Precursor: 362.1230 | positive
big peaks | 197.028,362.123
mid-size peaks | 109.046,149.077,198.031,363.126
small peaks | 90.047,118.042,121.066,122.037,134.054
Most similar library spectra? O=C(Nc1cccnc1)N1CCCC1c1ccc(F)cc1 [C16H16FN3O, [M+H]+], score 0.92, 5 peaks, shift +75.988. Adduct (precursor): [M+H]+. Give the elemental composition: C19H20FNO3S. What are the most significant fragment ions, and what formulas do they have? 197.028 C9H9O3S+, 149.077 C10H10F+, 109.046 C7H6F+. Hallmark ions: 109.046 = fluorobenzyl. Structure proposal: Cc1ccc(C(=O)N2CCCC2c2cccc(F)c2)cc1S(C)(=O)=O. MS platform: Bruker timsTOF Pro 2. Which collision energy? 20/40/60 eV combined. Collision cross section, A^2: 178.4.
